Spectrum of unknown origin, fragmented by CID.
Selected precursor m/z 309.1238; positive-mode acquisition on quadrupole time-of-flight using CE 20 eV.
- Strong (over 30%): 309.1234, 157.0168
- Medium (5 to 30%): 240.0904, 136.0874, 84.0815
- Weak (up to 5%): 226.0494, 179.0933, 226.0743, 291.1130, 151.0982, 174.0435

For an [M+H]+ ion, the uncharged species has mass 309.1238 - 1.0073 = 308.1165 Da.
Mass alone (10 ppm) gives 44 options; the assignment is C13H17ClN6O, error +4.2 ppm, RDBE 8.
MS2 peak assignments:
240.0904 C11H15ClN3O+, loss of C2H3N3
179.0933 C8H11N4O+, loss of C5H7ClN2
157.0168 C6H6ClN2O+, loss of C7H12N4
136.0874 C7H10N3+, loss of C6H8ClN3O
84.0815 C5H10N+, loss of C8H8ClN5O; tetrahydropyridinium (piperidine type)
Suggested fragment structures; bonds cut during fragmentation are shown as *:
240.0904 *C1CCCCN1C(=O)c1nn(C)c(C)c1Cl
179.0933 *C(=O)N1CCCCC1c1nc[nH]n1
157.0168 *C(=O)c1nn(C)c(C)c1Cl
136.0874 *CCCCC(*)c1nc[nH]n1
Here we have 1-(4-chloro-1,5-dimethyl-1H-pyrazole-3-carbonyl)-2-(1H-1,2,4-triazol-3-yl)piperidine, C13H17ClN6O, whose SMILES is Cc1c(Cl)c(C(=O)N2CCCCC2c2nc[nH]n2)nn1C.
